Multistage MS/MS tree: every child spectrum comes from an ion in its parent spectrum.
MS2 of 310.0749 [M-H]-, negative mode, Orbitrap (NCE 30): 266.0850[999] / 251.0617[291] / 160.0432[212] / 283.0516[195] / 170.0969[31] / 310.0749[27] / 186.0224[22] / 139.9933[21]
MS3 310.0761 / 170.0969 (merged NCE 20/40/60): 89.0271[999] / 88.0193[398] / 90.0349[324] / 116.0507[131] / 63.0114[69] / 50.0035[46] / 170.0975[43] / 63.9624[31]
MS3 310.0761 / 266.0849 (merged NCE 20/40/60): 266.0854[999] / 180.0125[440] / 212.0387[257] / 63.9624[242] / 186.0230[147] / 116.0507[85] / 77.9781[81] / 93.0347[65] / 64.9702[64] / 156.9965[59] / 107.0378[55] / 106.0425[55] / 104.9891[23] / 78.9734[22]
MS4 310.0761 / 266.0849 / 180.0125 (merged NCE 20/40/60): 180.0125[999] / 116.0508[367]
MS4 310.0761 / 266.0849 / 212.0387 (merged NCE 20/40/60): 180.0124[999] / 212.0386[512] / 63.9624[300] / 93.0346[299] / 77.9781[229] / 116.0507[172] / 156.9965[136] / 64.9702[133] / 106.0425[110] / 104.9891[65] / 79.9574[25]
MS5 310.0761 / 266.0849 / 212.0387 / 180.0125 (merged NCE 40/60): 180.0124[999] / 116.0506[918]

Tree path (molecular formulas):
C14H16NO5S-, minus CO2 gives C13H16NO3S-, minus C5H10O gives C8H6NO2S-
C14H16NO5S-, minus CO2 gives C13H16NO3S-, minus C4H6 gives C9H10NO3S-, minus CH4O gives C8H6NO2S-
{"formula": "C14H17NO5S", "smiles": "COc1cc(C(=O)O)ccc1S(=O)(=O)NC1CC=CCC1"}
